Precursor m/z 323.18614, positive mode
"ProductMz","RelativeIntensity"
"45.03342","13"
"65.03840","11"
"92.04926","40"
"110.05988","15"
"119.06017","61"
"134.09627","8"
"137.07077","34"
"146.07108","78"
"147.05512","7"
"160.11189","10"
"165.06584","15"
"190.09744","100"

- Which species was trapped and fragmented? [M+H]+
- Molecule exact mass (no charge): 322.1794
- Neutral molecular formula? C19H22N4O
- Structural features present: amide, tertiary amine, benzene ring, pyrimidine
- Structural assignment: O=C(NCCN1CCc2ccccc2C1)c1cc(C2CC2)ncn1
- Instrument: Orbitrap ID-X
- Which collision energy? NCE 60
